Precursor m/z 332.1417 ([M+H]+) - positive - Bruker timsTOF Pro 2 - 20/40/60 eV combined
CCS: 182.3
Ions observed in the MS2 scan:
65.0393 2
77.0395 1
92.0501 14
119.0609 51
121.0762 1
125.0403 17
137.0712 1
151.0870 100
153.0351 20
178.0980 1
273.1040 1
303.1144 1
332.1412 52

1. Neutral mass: 331.1332
2. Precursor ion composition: C17H19FN3O3+
3. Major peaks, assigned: 153.0351 C8H6FO2+, 151.0870 C8H11N2O+, 125.0403 C7H6FO+, 119.0609 C7H7N2+
4. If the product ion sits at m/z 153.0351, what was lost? C9H13N3O
5. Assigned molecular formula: C17H18FN3O3
6. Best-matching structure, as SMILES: c12cnc(COC)nc1CCN(Cc1ccc(C(=O)O)cc1F)C2
